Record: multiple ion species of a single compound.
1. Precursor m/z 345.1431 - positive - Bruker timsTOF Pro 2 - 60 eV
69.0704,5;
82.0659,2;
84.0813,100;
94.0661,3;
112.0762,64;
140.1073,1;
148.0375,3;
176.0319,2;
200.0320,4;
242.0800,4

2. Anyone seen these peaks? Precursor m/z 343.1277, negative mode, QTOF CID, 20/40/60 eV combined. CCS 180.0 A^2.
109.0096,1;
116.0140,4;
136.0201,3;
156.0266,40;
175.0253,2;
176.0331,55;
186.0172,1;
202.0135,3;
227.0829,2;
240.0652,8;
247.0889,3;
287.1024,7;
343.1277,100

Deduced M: 344.1358 from 345.1431 as [M+H]+, 344.1350 from 343.1277 as [M-H]-.
Empirical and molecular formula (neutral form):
C16H19F3N2O3
Assign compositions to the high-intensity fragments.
from the [M-H]- precursor, 287.1024 C13H14F3N2O2-; 240.0652 C12H9F3NO-; 176.0331 C7H5F3NO-; 156.0266 C7H4F2NO-; 116.0140 C7H2NO-
What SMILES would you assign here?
CCC(=O)N1CCCC(C(=O)Nc2cc(C(F)(F)F)ccc2O)C1
